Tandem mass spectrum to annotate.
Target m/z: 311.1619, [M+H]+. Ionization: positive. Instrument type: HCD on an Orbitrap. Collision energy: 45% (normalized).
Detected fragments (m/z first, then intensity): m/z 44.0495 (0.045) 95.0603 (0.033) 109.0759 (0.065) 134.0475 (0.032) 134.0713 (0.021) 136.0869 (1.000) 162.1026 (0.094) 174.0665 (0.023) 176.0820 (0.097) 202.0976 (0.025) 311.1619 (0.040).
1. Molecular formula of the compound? C16H18N6O
2. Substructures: aniline nitrogen; benzene ring; piperazine; imidazole; pyrimidine
3. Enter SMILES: c1ccc2[nH]c(=O)[nH]c2c1N1CCN(c2ncncc2C)CC1
